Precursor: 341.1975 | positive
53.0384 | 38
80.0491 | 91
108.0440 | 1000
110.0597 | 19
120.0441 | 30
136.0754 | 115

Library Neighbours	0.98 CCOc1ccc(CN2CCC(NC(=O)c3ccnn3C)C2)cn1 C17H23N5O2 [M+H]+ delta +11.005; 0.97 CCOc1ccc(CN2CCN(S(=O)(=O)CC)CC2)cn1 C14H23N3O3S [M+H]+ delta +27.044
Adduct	[M+H]+
Neutral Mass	340.1899
Formula	C19H24N4O2
Rdbe	10
Groups	amide; tertiary amine; pyridine; piperazine
Smiles	c1(CN2CCN(C(=O)Cc3cccnc3)CC2)ccc(OCC)nc1
Name	1-{4-[(6-ETHOXYPYRIDIN-3-YL)METHYL]PIPERAZIN-1-YL}-2-(PYRIDIN-3-YL)ETHAN-1-ONE
Instrument	Orbitrap ID-X
Collision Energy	NCE 60
